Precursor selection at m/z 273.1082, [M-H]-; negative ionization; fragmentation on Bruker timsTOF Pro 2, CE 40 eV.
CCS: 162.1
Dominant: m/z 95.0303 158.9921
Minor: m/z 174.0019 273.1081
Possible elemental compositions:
C20H15F (-1.1 ppm), C12H19FN2O2S (+1.3 ppm), C14H20ClFO2 (+6.9 ppm); 24 CHNOPSFCl formulas within 10 ppm
Composition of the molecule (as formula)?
C12H19FN2O2S
Peak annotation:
158.9921 C6H4FO2S-; 95.0303 C6H4F-
SMILES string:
CCC(N)(CC)CNS(=O)(=O)c1ccc(F)cc1
